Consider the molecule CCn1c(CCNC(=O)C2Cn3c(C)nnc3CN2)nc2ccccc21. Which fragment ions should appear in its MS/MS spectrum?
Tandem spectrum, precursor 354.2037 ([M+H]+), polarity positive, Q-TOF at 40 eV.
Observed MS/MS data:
| m/z | rel_int | ion |
| ----- | ----- | ----- |
| 83.061 | 7 | C4H7N2+ |
| 84.057 | 7 | C3H6N3+ |
| 96.056 | 6 | C4H6N3+ |
| 137.083 | 17 | C6H9N4+ |
| 139.099 | 3 | C6H11N4+ |
| 145.077 | 6 | C9H9N2+ |
| 155.094 | 5 |  |
| 161.108 | 31 | C10H13N2+ |
| 173.108 | 100 | C11H13N2+ |
| 182.104 | 7 | C7H12N5O+ |
| 190.135 | 14 | C11H16N3+ |
| 194.105 | 47 | C8H12N5O+ |
| 200.119 | 7 | C12H14N3+ |
| 202.135 | 4 | C12H16N3+ |
| 216.114 | 15 | C12H14N3O+ |
| 354.205 | 5 | C18H24N7O+ |
